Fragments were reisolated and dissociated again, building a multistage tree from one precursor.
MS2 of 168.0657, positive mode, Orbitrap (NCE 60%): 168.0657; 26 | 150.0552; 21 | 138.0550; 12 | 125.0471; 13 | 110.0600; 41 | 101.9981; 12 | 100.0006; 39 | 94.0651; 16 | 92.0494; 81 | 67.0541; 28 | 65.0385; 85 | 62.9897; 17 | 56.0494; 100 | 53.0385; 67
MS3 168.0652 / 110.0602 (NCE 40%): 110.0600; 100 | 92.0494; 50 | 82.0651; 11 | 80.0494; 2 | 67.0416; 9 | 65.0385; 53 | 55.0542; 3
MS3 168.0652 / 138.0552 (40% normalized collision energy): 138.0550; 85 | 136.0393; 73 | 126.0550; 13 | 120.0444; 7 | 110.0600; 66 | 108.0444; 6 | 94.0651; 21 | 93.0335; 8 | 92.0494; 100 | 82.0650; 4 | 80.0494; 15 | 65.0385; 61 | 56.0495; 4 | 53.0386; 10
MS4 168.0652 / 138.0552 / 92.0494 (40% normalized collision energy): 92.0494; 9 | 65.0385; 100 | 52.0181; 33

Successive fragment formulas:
C8H10NO3+, minus C2H2O2 gives C6H8NO+
C8H10NO3+, minus CH2O gives C7H8NO2+, minus CH2O2 gives C6H6N+
ADDUCT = [M+H]+
FORMULA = C8H9NO3
SMILES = Cc1ccc(C(=O)O)c(=O)n1C
